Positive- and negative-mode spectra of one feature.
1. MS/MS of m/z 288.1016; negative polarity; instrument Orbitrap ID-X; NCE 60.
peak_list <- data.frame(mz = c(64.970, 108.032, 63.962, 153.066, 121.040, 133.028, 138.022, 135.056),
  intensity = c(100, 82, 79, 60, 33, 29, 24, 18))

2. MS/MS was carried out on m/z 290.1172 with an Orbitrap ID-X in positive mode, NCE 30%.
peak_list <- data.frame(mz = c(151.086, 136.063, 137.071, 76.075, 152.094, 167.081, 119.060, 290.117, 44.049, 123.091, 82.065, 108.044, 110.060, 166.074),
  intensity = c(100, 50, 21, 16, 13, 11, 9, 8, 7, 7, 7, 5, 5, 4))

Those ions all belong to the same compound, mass 289.1089 from 288.1016 as [M-H]-; 289.1099 from 290.1172 as [M+H]+.
formula: C11H19N3O4S
fragments: from the [M-H]- precursor, 135.056 C7H7N2O-, 121.040 C6H5N2O-, 64.970 HO2S-, 63.962 O2S-
smiles: CCNS(=O)(=O)c1cc(OC)ncc1NCCOC
